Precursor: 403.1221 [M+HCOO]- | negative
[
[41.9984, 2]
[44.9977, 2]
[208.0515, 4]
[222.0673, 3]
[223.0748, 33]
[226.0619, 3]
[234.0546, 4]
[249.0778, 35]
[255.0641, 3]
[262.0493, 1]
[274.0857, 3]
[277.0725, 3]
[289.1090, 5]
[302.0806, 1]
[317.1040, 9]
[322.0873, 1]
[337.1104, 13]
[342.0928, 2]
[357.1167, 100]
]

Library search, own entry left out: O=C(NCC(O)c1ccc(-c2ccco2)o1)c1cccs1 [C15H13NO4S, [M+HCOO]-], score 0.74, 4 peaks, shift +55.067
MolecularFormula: C18H16F2N4O2
Fragmentation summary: 357.1167 C18H15F2N4O2-; 249.0778 C14H9N4O-; 223.0748 C13H9N3O-
Any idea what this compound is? N-[1-(difluoromethyl)cyclopropyl]-3-{1-methyl-2-oxo-1H,2H,3H-imidazo[4,5-b]pyridin-6-yl}benzamide
SMILES: Cn1c(=O)[nH]c2ncc(-c3cccc(C(=O)NC4(C(F)F)CC4)c3)cc21
Which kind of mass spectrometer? Orbitrap ID-X, MSn scans merged into one pseudo-MS2
Energy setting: merged NCE 15/20/40/60
